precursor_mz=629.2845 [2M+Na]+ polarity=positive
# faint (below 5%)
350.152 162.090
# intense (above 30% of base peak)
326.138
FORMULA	C17H21NO4
SMILES	O=C(O)CCC1CCCCN1C(=O)C1COc2ccccc21
INSTRUMENT	Bruker timsTOF Pro 2
COLLISION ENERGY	40 eV
CCS	234.4
